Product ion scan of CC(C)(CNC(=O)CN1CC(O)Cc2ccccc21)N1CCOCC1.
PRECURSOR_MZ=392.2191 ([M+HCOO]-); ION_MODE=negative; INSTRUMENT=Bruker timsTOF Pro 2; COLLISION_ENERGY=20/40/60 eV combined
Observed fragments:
112.0760:22 116.0505:20 199.1441:58 328.2037:425 346.2134:999
Collision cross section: 188.9
